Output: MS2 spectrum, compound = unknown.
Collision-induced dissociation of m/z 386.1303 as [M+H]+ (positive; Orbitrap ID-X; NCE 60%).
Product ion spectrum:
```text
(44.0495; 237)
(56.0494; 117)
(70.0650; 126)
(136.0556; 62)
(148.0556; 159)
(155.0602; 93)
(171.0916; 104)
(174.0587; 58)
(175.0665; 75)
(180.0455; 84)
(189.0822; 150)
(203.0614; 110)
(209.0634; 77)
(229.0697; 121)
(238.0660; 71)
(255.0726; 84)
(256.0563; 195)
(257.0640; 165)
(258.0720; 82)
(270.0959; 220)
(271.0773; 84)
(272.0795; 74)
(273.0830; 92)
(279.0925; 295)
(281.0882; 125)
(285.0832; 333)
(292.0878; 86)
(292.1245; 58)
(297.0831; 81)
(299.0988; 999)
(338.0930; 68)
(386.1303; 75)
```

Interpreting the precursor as [M+H]+ gives M = 386.1303 - 1.0073, i.e. 385.1230 Da.
Considering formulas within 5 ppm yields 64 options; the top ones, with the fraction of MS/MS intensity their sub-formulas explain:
C14H18F2N7O2P +0.7 ppm, 98%
C20H17F2N3O3 -2.0 ppm, 98%
C15H20FN5O4S +2.6 ppm, 97%
Tied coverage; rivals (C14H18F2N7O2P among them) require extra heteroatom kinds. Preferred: C20H17F2N3O3, -2.0 ppm, RDBE 13.
What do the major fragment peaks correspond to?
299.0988 C17H13F2N2O+, loss of C3H5NO2
285.0832 C16H11F2N2O+, loss of C4H7NO2
281.0882 C17H11F2N2+, loss of C3H7NO3
279.0925 C17H12FN2O+, loss of C3H6FNO2
270.0959 C16H12F2N2+, loss of C4H6NO3
256.0563 C15H8F2NO+, loss of C5H10N2O2
229.0697 C14H9F2N+, loss of C6H9N2O3
70.0650 C4H8N+, loss of C16H10F2N2O3
44.0495 C2H6N+, loss of C18H12F2N2O3
Fragment-to-structure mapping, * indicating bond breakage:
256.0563 *c1cc2c(cc1F)c(=O)c(*)cn2-c1ccc(F)cc1
70.0650 *CCNCC*
Record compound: Sarafloxacin [C20H17F2N3O3] O=C(O)c1cn(-c2ccc(F)cc2)c2cc(N3CCNCC3)c(F)cc2c1=O
